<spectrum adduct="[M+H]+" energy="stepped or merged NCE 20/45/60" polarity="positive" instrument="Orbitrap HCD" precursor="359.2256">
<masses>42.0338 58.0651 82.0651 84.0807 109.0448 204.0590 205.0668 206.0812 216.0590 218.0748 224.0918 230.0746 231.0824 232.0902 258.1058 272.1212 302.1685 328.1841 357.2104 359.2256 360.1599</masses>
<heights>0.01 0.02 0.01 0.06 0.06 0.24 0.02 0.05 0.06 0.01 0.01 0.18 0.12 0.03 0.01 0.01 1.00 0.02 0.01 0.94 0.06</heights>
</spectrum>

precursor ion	C20H31N4S+
fragments	302.1685 C17H24N3S+; 230.0746 C12H12N3S+; 204.0590 C10H10N3S+
formula	C20H30N4S
rdbe	8
groups	tertiary amine; aniline nitrogen; piperazine; thiophene; pyrimidine
smiles	CCC(C)(C)C1CCc2sc3ncnc(N4CCN(C)CC4)c3c2C1
